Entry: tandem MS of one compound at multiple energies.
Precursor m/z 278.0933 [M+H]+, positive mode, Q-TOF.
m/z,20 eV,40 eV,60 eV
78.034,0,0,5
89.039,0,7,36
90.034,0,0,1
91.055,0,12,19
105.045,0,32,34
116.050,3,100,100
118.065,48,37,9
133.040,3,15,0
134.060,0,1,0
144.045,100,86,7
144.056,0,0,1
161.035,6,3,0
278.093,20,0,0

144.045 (C9H6NO+) dominates at low energy and 116.050 (C8H6N+) at high energy.
fragments	144.045 C9H6NO+; 133.040 C7H5N2O+; 118.065 C8H8N+; 116.050 C8H6N+; 105.045 C6H5N2+
formula	C16H11N3O2
smiles	N#Cc1ccc(O)c(NC(=O)c2ccc3[nH]ccc3c2)c1
name	N-(5-cyano-2-hydroxyphenyl)-1H-indole-5-carboxamide
